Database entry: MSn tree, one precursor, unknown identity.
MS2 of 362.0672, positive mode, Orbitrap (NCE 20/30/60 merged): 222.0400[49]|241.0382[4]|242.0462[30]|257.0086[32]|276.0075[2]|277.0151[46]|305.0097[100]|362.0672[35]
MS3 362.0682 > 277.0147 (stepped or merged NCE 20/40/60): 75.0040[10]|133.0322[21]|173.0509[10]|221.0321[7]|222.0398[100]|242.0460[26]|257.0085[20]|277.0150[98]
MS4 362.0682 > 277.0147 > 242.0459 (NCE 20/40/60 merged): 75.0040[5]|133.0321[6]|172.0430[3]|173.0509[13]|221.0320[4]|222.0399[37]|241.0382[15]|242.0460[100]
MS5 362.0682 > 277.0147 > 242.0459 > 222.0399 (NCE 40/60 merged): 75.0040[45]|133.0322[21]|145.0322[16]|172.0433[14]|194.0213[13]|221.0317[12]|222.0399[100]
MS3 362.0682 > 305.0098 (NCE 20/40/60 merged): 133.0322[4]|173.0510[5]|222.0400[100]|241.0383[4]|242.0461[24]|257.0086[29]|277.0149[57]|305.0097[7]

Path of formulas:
C15H13ClF4N3O+ -(C4H7NO)-> C11H6ClF4N2+ -(Cl)-> C11H6F4N2+ -(FH)-> C11H5F3N2+
C15H13ClF4N3O+ -(C3H7N)-> C12H6ClF4N2O+
adduct	[M+H]+
formula	C15H12ClF4N3O
smiles	Cn1cc(C(F)(F)F)nc1-c1cc(C(=O)NC2CC2)c(Cl)cc1F
